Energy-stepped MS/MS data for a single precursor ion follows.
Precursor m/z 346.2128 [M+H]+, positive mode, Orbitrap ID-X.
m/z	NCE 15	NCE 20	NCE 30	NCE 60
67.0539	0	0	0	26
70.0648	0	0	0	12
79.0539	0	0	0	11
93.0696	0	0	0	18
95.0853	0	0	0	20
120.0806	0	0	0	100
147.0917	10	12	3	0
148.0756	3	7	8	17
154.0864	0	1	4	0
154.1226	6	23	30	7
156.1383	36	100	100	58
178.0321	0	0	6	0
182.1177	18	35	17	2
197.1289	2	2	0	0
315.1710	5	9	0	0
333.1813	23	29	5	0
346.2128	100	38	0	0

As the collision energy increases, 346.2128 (C19H28N3O3+) gives way to 120.0806 (C8H10N+) as the dominant ion.
Q: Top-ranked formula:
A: C19H27N3O3
Q: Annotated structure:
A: CNC(=O)c1ccc(CNC(=O)N2CCC(C3CCOCC3)C2)cc1
Q: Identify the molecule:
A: N-{[4-(methylcarbamoyl)phenyl]methyl}-3-(oxan-4-yl)pyrrolidine-1-carboxamide
